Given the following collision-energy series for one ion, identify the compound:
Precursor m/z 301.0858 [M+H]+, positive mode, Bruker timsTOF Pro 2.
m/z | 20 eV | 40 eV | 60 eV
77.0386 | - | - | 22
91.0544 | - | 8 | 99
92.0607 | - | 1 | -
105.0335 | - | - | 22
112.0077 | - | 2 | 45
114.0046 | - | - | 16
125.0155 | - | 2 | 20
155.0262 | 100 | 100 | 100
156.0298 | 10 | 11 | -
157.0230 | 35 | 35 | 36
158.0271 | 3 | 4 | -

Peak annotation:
155.0262 C8H8ClO+, 125.0155 C7H6Cl+, 112.0077 C6H5Cl+, 105.0335 C7H5O+, 91.0544 C7H7+, 77.0386 C6H5+
Elemental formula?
C15H13ClN4O
Structure, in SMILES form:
COc1ccc(Cn2ccnc2-c2cnccn2)c(Cl)c1
Title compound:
2-{1-[(2-chloro-4-methoxyphenyl)methyl]-1H-imidazol-2-yl}pyrazine
